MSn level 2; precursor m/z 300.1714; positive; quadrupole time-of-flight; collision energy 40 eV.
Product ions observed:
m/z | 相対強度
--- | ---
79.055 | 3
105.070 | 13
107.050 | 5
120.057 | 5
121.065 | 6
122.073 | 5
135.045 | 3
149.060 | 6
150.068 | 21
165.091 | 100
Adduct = [M+H]+
Neutral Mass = 299.1634
Formula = C17H21N3O2
Groups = methoxy; aniline nitrogen; benzene ring; pyrimidine
Smiles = COc1ccc(CNc2ncnc3c2CCC3)c(C)c1OC
